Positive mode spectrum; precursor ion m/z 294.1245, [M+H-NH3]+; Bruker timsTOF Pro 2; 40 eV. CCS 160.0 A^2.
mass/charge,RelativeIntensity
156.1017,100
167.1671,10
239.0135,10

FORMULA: C16H23ClN2O2
FRAGMENTS: 156.1017 C8H14NO2+
SMILES: C1CC1N(C(=O)CC(CN)CO)C(C)c1ccccc1Cl
